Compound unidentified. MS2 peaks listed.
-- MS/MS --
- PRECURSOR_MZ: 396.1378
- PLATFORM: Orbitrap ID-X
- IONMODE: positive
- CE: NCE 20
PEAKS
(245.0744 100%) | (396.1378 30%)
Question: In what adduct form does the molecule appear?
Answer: [M+H]+
Question: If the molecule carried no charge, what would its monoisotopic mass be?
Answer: 395.1304
Question: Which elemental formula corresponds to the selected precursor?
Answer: C21H22N3O3S+
Question: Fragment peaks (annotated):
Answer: 245.0744 C13H13N2OS+
Question: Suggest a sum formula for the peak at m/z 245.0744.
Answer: C13H13N2OS+
Question: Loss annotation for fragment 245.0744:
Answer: C8H9NO2
Question: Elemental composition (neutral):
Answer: C21H21N3O3S
Question: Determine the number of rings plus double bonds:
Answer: 13
Question: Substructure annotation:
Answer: ester; amide; methoxy; nitrile; thioether; benzene ring; pyridine
Question: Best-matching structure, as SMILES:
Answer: COC(=O)c1ccccc1NC(=O)CSc1nc2c(cc1C#N)CCCCC2
